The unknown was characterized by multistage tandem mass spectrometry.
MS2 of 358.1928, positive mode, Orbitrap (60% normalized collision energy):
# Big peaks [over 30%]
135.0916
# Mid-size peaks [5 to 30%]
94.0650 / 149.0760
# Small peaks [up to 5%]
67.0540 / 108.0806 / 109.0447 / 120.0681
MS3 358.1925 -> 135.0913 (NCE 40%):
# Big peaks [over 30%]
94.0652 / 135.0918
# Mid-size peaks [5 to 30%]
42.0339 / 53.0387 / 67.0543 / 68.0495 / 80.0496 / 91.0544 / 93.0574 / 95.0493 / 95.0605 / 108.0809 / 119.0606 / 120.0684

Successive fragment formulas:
C20H25FN3O2+ -(C12H14FNO2)-> C8H11N2+
What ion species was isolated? [M+H]+. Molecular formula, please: C20H24FN3O2. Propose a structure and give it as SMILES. Cn1cc2c(n1)CCCC2NC(=O)C1(c2cccc(F)c2)CCOCC1.
